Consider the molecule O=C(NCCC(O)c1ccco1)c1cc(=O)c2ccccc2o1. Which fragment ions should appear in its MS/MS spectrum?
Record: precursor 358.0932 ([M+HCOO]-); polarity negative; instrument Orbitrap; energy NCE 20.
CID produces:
41.9980, 7% [CNO-]; 44.0136, 7% [CH2NO-]; 109.0289, 2% [C6H5O2-]; 145.0290, 3% [C9H5O2-]; 166.0500, 7% [C8H8NO3-]; 312.0865, 100% [C17H14NO5-]
